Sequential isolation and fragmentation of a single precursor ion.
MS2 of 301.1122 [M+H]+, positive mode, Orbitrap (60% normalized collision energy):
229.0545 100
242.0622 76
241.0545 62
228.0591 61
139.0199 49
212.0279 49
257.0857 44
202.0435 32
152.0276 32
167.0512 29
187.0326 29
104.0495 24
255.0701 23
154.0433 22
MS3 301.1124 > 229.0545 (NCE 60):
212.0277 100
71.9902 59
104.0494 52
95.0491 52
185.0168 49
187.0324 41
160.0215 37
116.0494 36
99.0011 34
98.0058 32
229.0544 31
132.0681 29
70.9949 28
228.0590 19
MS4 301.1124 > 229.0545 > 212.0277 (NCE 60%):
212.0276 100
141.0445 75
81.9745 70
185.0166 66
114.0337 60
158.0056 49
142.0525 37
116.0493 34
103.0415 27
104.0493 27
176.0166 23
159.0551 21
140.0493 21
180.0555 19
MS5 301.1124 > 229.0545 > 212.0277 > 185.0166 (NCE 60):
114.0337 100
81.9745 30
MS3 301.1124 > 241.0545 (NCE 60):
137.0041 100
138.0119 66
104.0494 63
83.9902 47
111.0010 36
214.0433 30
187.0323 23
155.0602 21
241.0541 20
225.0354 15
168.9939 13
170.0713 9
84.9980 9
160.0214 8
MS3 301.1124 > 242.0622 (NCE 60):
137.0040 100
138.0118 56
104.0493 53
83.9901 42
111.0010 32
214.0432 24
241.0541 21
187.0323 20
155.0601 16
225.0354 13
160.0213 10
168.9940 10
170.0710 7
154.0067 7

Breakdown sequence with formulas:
C15H17N4OS+ -(C4H8O)-> C11H9N4S+ -(H3N)-> C11H6N3S+ -(CHN)-> C10H5N2S+
C15H17N4OS+ -(C3H8O)-> C12H9N4S+
Question: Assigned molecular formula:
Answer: C15H16N4OS
Question: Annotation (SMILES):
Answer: CCN(CCO)c1ncnc2c(-c3ccccc3)nsc12
Question: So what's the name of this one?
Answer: 2-[ethyl({3-phenyl-[1,2]thiazolo[4,5-d]pyrimidin-7-yl})amino]ethan-1-ol
